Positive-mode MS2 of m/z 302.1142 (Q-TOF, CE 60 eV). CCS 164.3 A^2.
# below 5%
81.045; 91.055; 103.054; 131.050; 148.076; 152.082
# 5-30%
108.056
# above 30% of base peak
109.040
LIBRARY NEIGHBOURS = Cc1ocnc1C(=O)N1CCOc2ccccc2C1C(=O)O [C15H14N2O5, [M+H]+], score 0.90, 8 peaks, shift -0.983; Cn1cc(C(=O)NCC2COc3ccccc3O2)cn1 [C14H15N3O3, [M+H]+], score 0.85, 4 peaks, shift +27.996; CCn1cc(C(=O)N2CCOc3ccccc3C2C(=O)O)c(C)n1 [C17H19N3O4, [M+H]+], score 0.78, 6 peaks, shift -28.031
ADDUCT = [M+H]+
FORMULA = C15H15N3O4
SMILES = Cn1ccc(C(=O)N2CCOc3ccccc3C2C(=O)O)n1
